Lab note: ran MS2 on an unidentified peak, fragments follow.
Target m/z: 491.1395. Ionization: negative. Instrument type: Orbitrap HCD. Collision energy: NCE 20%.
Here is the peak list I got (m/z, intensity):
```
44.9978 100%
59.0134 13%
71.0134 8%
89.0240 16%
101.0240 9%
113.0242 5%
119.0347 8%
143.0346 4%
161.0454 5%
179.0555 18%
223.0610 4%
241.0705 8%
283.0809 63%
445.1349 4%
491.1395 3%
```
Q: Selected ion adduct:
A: [M+HCOO]-
Q: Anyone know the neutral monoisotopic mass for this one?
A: 446.1424
Q: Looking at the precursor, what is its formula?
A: C20H27O14-
Q: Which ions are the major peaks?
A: 283.0809 C13H15O7-, 179.0555 C6H11O6-, 44.9978 CHO2-
Q: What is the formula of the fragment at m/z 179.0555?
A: C6H11O6-
Q: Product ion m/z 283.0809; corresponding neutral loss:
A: C7H12O7
Q: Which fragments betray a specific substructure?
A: 113.0242 = hexuronic-acid or hexose ring fragment; 59.0134 = acetate or sugar cross-ring ion
Q: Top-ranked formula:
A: C19H26O12
Q: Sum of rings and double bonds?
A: 7
Q: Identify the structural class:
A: Prenol lipids / Terpene glycosides
Q: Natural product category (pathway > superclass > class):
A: Terpenoids; Monoterpenoids; Iridoids monoterpenoids
Q: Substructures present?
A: ester, alcohol, methoxy, glycoside
Q: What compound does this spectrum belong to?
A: Daphylloside
Q: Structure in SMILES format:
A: C1(O)C(OC2OC=C(C(=O)OC)C3C(O)C=C(COC(C)=O)C23)OC(CO)C(O)C1O
Q: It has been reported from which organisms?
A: Galium mollugo, Oldenlandia herbacea, Galium macedonicum and others
